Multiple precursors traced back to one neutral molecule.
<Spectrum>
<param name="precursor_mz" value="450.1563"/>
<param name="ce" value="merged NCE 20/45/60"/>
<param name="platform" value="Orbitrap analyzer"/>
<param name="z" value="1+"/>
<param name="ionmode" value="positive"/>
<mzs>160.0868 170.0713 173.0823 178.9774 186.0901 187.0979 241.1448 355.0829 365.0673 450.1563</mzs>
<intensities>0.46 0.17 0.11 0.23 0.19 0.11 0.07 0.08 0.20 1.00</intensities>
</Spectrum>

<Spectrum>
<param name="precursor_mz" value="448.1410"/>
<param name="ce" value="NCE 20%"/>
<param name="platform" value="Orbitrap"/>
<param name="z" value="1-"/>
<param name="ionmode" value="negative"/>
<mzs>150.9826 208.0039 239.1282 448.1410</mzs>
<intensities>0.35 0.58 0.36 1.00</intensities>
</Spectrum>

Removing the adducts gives 449.1490 from 450.1563 as [M+H]+; 449.1483 from 448.1410 as [M-H]-.
Which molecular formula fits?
C21H22F3N5OS
Annotate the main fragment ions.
from the [M+H]+ precursor, 365.0673 C16H12F3N4OS+; 186.0901 C10H10N4+; 178.9774 C6H2F3OS+; 170.0713 C10H8N3+; 160.0868 C9H10N3+
Structure, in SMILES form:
O=C(c1ccc(C(F)(F)F)s1)N1CCC2(C1)Nc1cccnc1N=C2NC1CCCC1
